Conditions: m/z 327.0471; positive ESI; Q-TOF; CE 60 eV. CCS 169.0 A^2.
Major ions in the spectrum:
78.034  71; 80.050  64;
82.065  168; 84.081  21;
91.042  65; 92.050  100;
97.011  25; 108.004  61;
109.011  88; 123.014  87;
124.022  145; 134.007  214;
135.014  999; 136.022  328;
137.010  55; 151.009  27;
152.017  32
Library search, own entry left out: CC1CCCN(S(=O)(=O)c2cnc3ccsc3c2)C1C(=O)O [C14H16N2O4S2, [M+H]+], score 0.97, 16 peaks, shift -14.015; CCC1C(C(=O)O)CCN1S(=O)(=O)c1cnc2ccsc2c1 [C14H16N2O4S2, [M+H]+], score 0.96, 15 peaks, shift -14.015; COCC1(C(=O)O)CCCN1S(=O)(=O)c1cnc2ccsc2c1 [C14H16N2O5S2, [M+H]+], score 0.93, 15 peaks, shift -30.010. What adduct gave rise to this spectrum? [M+H]+. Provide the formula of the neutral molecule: C13H14N2O4S2. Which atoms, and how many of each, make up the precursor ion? C13H15N2O4S2+. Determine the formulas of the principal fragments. 136.022 C7H6NS+, 135.014 C7H5NS+, 134.007 C7H4NS+. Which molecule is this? rac-(2R,5R)-5-methyl-1-{thieno[3,2-b]pyridine-6-sulfonyl}pyrrolidine-2-carboxylic acid. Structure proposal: CC1CCC(C(=O)O)N1S(=O)(=O)c1cnc2ccsc2c1.
